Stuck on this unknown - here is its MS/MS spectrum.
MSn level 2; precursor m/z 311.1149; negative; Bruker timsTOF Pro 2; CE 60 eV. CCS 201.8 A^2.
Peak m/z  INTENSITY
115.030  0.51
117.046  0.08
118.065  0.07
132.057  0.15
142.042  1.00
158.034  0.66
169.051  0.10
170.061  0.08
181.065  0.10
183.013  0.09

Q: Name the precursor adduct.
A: [M-H]-
Q: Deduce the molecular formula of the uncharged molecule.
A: C16H16N4O3
Q: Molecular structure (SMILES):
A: O=C(Nc1cccc2[nH]cnc12)c1coc(C2CCOCC2)n1
